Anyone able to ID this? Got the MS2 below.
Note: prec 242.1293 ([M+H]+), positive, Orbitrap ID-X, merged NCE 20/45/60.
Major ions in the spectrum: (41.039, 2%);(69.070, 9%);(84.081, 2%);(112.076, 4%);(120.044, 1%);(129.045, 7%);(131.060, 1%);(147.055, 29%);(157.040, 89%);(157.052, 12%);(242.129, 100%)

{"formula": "C14H15N3O", "class": "Organoheterocyclic compounds > Piperidines > N-acylpiperidines", "smiles": "O=C(c1ccc2nccnc2c1)N1CCCCC1", "name": "Ampalex"}
